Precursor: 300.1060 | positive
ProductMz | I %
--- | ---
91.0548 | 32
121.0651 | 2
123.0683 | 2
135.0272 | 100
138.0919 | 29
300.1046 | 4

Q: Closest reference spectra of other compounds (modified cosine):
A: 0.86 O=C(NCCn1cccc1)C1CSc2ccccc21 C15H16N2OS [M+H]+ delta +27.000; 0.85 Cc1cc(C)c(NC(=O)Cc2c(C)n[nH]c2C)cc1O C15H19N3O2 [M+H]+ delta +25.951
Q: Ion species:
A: [M+H]+
Q: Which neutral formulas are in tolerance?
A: C12H20F3NS2 (-0.7 ppm), C17H17NO2S (+2.4 ppm), C17H14FNO3 (+9.9 ppm); 36 CHNOPSFCl formulas within 10 ppm
Q: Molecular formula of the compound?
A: C17H17NO2S
Q: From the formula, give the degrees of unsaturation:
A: 10
Q: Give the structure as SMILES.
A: c1ccc2c(c1)C(C(=O)Nc1ccc(C)c(O)c1C)CS2
Q: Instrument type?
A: Bruker timsTOF Pro 2
Q: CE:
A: stepped 20/40/60 eV
Q: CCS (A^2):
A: 245.3
